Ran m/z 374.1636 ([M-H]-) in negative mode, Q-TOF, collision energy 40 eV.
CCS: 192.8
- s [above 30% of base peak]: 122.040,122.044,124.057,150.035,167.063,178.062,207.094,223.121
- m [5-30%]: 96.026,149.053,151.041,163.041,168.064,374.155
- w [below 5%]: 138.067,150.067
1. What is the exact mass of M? 375.1707
2. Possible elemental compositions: C17H30Cl2F3N (+0.4 ppm), C18H22FN5O3 (+0.6 ppm), C11H27F2N7OS2 (+5.9 ppm), C18H27F2NO3S (+7.7 ppm); 71 CHNOPSFCl formulas within 10 ppm
3. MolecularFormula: C18H22FN5O3
4. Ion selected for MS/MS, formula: C18H21FN5O3-
5. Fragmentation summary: 178.062 C8H8N3O2-, 167.063 C8H8FN2O-, 124.057 C7H7FN-
6. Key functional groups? amide; pyridine; pyrrolidine; pyrimidine; aryl fluoride
7. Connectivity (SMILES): Cn1c(N2CCC(NC(=O)CCc3cncc(F)c3)C2)cc(=O)n(C)c1=O
